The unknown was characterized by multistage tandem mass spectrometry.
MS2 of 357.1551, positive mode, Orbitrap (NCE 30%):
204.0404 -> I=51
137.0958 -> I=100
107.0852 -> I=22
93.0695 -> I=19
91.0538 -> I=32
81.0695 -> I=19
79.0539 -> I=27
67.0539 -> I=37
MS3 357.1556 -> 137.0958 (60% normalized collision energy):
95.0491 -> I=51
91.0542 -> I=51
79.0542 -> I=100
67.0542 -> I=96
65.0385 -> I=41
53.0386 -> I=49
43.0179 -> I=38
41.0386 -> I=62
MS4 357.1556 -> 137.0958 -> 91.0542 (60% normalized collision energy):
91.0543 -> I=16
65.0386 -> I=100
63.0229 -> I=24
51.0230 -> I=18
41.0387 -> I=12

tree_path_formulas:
C18H21N4O4+ -(C9H8N4O3)-> C9H13O+ -(C2H6O)-> C7H7+
Adduct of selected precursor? [M+H]+
Chemical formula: C18H20N4O4
Write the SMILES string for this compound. Cc1cc(C(=O)NC2C3CCOC3C23CCC3)nc2[nH]c(=O)[nH]c(=O)c12
